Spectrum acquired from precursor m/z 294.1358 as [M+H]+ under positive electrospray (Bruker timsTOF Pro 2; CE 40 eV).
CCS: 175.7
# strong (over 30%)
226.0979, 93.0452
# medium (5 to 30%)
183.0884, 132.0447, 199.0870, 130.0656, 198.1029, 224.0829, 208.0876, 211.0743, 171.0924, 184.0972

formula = C16H15N5O
smiles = Cc1cnc(C(=O)Nc2cccc(Cn3ccnc3)c2)cn1
